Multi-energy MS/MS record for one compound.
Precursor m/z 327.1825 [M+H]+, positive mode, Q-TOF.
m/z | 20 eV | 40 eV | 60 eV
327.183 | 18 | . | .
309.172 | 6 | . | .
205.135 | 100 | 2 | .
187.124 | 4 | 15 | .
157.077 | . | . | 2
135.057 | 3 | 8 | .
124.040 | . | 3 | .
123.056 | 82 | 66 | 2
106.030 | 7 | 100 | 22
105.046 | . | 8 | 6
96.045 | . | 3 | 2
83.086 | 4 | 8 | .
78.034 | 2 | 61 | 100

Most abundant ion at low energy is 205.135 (C12H17N2O+); at high energy it is 78.034 (C5H4N+).
For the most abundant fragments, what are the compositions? 205.135 C12H17N2O+, 187.124 C12H15N2+, 123.056 C6H7N2O+, 106.030 C6H4NO+, 78.034 C5H4N+. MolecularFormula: C18H22N4O2. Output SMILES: CCCC(C)(CNC(=O)c1ccccn1)NC(=O)c1ccccn1.
